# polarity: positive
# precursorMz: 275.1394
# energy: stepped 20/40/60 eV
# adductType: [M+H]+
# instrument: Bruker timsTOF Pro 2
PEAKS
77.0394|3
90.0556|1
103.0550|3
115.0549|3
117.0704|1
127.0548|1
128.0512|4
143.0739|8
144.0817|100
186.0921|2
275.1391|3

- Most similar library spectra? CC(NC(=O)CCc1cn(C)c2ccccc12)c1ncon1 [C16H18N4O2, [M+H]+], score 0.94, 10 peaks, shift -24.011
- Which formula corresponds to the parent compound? C15H18N2O3
- Calculate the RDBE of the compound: 8
- Suggested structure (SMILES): Cn1cc(CCC(=O)NCCC(=O)O)c2ccccc21
